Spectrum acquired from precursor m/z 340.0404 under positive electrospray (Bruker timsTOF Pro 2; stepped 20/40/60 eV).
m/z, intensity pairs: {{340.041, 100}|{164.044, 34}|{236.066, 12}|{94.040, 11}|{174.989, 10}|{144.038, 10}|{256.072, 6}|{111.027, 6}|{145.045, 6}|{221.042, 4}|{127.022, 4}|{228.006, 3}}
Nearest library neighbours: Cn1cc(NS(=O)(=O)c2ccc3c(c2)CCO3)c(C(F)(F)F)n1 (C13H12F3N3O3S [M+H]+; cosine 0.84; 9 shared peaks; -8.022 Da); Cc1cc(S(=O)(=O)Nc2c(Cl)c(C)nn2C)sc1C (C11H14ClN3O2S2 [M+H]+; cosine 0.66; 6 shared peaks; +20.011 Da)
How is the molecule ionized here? [M+H]+
Formula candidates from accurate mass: C13H10FN3O5S (+1.8 ppm), C11H12F3N3O2S2 (+2.4 ppm), C8H17Cl2FN3O4P (+4.0 ppm), C14H11FNO6P (+6.8 ppm), C14H9N7S2 (-8.7 ppm); 104 CHNOPSFCl formulas within 10 ppm
Formula: C11H12F3N3O2S2
Determine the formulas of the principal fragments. 174.989 C6H7O2S2+; 164.044 C5H5F3N3+; 94.040 C4H4N3+
Give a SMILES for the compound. Cc1cc(S(=O)(=O)Nc2cn(C)nc2C(F)(F)F)c(C)s1
Q: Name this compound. 2,5-dimethyl-N-[1-methyl-3-(trifluoromethyl)-1H-pyrazol-4-yl]thiophene-3-sulfonamide
